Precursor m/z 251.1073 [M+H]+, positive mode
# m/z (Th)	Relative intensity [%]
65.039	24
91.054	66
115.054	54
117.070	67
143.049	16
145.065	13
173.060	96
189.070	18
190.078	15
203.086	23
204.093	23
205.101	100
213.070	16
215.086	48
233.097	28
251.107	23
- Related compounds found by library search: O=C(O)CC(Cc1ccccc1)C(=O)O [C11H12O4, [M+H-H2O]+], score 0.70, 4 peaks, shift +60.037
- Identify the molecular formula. C17H14O2
- Peaks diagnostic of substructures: 91.054 = benzyl/tropylium
- Metabolite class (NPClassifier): Shikimates and Phenylpropanoids > Diazotetronic acids and derivatives > Pulvinones
- Molecule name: Ralfuranone L
- 2D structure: O=C1OCC(c2ccccc2)=C1Cc1ccccc1
- Which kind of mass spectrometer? Orbitrap ID-X, MSn scans merged into one pseudo-MS2
- Collision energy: NCE 20/30/40/60 merged
